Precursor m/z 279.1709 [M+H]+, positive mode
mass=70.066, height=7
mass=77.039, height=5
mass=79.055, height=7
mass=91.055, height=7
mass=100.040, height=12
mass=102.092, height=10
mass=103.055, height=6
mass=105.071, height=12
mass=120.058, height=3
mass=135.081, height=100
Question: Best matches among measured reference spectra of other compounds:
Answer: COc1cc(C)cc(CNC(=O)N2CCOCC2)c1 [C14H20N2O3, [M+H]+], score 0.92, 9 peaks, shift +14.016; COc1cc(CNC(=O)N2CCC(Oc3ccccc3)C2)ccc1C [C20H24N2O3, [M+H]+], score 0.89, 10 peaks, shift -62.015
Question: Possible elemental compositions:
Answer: C8H22N8OS (-0.4 ppm), C15H22N2O3 (+2.1 ppm), C10H23ClN6O (+5.2 ppm); 12 CHNOPSFCl formulas within 10 ppm
Question: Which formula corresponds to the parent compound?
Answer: C15H22N2O3
Question: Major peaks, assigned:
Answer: 135.081 C9H11O+; 105.071 C8H9+; 103.055 C8H7+; 102.092 C5H12NO+; 100.040 C4H6NO2+; 91.055 C7H7+; 79.055 C6H7+; 70.066 C4H8N+
Question: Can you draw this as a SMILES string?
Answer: COc1cc(C)cc(CNC(=O)N2CCC(OC)C2)c1
Question: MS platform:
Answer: Bruker timsTOF Pro 2
Question: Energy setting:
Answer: 40 eV
Question: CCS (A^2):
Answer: 168.9
